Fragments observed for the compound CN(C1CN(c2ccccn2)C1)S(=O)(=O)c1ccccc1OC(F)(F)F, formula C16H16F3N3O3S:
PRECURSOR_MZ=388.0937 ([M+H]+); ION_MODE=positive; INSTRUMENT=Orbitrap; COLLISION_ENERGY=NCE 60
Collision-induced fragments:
107.0600 [100] = C6H7N2+; 96.0440 [36]; 119.0600 [28] = C7H7N2+; 133.0756 [26] = C8H9N2+; 57.0571 [20] = C3H7N+; 105.0443 [6] = C6H5N2+; 78.0335 [5] = C5H4N+; 70.0648 [5] = C4H8N+; 56.0493 [4] = C3H6N+; 120.0678 [4] = C7H8N2+; 162.1024 [4] = C9H12N3+; 123.0550 [3]
